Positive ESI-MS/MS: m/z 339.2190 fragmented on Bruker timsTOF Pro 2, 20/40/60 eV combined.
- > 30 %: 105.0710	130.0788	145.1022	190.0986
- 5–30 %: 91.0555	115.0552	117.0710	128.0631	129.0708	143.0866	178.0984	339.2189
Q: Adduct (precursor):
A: [M+H]+
Q: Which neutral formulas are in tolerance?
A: C19H31ClN2O (-2.3 ppm), C20H26N4O (+3.1 ppm), C17H32F2O2S (+7.7 ppm); 23 CHNOPSFCl formulas within 10 ppm
Q: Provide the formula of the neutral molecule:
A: C20H26N4O
Q: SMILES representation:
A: Cc1ccccc1C1CC(NC2CCC(=O)NC2c2ccnn2C)C1
